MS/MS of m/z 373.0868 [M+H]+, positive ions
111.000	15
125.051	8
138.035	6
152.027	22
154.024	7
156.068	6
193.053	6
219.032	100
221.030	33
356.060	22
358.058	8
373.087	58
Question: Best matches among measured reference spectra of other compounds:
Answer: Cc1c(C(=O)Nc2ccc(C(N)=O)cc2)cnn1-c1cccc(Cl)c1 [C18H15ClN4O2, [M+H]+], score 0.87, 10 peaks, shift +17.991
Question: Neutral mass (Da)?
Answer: 372.0789
Question: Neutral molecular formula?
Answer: C18H14ClFN4O2
Question: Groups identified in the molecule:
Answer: amide; benzene ring; pyrazole; aryl fluoride; aryl chloride
Question: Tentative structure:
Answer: Cc1c(C(=O)Nc2ccc(C(N)=O)cc2F)cnn1-c1cccc(Cl)c1
Question: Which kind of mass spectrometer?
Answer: Bruker timsTOF Pro 2
Question: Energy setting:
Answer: stepped 20/40/60 eV
Question: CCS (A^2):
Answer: 194.7
